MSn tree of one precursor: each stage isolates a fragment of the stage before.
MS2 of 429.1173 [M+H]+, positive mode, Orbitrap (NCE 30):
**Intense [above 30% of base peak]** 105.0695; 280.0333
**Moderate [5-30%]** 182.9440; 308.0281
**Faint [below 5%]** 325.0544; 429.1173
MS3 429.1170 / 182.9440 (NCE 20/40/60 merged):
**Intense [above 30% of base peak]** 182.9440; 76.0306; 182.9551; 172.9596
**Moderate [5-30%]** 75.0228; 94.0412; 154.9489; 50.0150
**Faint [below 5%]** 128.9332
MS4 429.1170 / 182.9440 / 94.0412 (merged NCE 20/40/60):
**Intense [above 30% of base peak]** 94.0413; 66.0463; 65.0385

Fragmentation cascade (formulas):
C22H26BrN2O2+, minus C15H22N2O gives C7H4BrO+
Formula: C22H25BrN2O2
Name: 1-(3-bromobenzoyl)-3-methyl-N-[(4-methylphenyl)methyl]piperidine-3-carboxamide
Smiles: Cc1ccc(CNC(=O)C2(C)CCCN(C(=O)c3cccc(Br)c3)C2)cc1
